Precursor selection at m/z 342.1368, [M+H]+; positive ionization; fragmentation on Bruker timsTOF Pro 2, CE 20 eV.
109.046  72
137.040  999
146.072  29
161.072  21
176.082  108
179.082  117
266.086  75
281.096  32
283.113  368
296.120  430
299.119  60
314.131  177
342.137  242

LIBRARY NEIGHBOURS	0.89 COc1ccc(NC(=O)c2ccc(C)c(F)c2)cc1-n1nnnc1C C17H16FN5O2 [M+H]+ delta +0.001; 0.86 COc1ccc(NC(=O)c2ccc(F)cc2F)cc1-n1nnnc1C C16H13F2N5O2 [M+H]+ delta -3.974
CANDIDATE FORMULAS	C18H20N3O2P (+0.6 ppm), C17H16FN5O2 (+2.1 ppm), C12H17ClFN9 (+4.6 ppm), C14H26ClFNO3P (-8.1 ppm), C16H24ClN3OS (-9.8 ppm); 55 CHNOPSFCl formulas within 10 ppm
FORMULA	C17H16FN5O2
PRECURSOR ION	C17H17FN5O2+
FRAGMENTS	266.086 C14H9FN5+; 137.040 C8H6FO+; 109.046 C7H6F+
DIAGNOSTIC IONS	109.046 = fluorobenzyl
RDBE	12
NAME	5-fluoro-N-[4-methoxy-3-(5-methyl-1H-1,2,3,4-tetrazol-1-yl)phenyl]-2-methylbenzamide
SMILES	COc1ccc(NC(=O)c2cc(F)ccc2C)cc1-n1nnnc1C
